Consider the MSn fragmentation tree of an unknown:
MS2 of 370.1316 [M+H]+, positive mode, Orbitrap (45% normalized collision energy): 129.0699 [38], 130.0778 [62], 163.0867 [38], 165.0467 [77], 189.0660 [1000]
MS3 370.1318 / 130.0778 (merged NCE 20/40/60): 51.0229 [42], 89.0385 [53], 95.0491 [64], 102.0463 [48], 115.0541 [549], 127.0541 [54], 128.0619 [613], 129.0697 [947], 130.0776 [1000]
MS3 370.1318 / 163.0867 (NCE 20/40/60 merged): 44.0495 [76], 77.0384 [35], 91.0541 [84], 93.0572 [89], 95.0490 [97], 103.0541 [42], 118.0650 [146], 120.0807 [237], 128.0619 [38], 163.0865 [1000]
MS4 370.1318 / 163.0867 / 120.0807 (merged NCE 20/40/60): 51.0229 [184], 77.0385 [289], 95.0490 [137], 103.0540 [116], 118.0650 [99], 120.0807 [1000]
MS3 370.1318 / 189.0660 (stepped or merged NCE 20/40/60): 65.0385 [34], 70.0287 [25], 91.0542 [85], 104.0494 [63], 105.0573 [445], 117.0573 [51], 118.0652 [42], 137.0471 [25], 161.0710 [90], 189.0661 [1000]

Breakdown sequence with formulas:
C20H21ClN3O2+, minus C10H11ClN3O2 gives C10H10+
C20H21ClN3O2+, minus C11H10ClNO gives C9H11N2O+, minus CHNO gives C8H10N+
C20H21ClN3O2+, minus C10H12ClN gives C10H9N2O2+
So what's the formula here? C20H20ClN3O2
What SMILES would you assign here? c1cc(N2CCNC2=O)ccc1C(=O)N1CCCC1c1cccc(Cl)c1
